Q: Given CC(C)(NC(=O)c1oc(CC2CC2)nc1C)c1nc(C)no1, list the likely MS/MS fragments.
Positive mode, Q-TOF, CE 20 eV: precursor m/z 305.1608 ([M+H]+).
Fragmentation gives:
mz:136.0764 intensity:0.04 ion:C8H10NO+
mz:164.0712 intensity:0.20 ion:C9H10NO2+
mz:181.0979 intensity:0.04 ion:C9H13N2O2+
mz:221.1289 intensity:0.70 ion:C12H17N2O2+
mz:305.1614 intensity:1.00 ion:C15H21N4O3+
